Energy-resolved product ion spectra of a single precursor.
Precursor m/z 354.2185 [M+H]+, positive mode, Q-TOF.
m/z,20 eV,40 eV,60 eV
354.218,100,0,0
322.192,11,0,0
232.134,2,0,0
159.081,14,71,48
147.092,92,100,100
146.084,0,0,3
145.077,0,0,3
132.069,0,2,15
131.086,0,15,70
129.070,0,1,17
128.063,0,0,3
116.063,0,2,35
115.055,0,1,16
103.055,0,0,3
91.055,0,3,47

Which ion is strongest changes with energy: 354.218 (C21H28N3O2+) at the low end, 147.092 (C9H11N2+) at the high end.
Which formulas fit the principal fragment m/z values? 322.192 C20H24N3O+; 159.081 C11H11O+; 147.092 C9H11N2+; 132.069 C8H8N2+; 131.086 C10H11+; 129.070 C10H9+; 116.063 C9H8+; 115.055 C9H7+. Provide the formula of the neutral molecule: C21H27N3O2. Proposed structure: COC1CC(c2nc(C)c(C)[nH]2)N(C(=O)c2ccc(C)c3c2CCC3)C1.
